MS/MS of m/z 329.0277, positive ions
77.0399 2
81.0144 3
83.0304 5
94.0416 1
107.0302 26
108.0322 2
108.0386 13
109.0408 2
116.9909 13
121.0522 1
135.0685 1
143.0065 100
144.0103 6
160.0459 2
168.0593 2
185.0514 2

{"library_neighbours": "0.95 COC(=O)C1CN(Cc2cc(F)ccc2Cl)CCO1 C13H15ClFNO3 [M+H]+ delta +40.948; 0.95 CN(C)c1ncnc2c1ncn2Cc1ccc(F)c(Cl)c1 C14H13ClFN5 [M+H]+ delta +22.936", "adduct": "[M+H]+", "neutral_mass": "328.0197", "formula": "C12H10ClFN4O2S", "fragments": "143.0065 C7H5ClF+; 108.0386 C7H5F+; 107.0302 C7H4F+", "groups": "nitrile; sulfonamide; benzene ring; pyrazole; aryl fluoride; aryl chloride", "smiles": "Cn1cc(C#N)c(NS(=O)(=O)Cc2ccc(Cl)c(F)c2)n1", "instrument": "Bruker timsTOF Pro 2", "collision_energy": "60 eV", "ccs": "163.9"}
